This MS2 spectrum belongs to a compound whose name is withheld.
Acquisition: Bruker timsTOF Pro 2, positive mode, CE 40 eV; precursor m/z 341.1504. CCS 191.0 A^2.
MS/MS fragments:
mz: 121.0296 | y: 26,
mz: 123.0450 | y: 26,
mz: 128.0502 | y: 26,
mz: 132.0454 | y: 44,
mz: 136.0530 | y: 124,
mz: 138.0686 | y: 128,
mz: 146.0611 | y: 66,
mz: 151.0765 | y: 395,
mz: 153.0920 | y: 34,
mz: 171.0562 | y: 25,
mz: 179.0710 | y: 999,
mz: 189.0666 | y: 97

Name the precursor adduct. [M+H]+
Calc. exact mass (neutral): 340.1423
Assigned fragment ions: 189.0666 C10H9N2O2+, 179.0710 C10H11O3+, 153.0920 C9H13O2+, 151.0765 C9H11O2+, 146.0611 C9H8NO+, 138.0686 C8H10O2+, 136.0530 C8H8O2+, 132.0454 C8H6NO+
Molecular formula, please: C19H20N2O4
Structure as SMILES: COc1cc(C)c(C(=O)Nc2ccc3c(c2)C(=O)NCC3)cc1OC
